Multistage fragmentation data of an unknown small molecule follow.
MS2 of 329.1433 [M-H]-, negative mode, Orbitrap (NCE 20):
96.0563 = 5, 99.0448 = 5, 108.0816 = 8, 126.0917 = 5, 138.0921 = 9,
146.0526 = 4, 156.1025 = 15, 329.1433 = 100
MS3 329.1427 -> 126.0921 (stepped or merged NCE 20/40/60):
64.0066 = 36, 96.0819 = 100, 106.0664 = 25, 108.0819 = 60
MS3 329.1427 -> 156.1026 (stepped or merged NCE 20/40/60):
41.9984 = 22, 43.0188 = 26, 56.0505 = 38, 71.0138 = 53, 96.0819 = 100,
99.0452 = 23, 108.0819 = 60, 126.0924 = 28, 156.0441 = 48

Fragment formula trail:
C14H19F2N4O3- -(C7H7F2N3O2)-> C7H12NO-
C14H19F2N4O3- -(C6H5F2N3O)-> C8H14NO2-
formula	C14H20F2N4O3
smiles	Cn1ncc(NC(=O)N2CCOC(C3CCCO3)C2)c1C(F)F
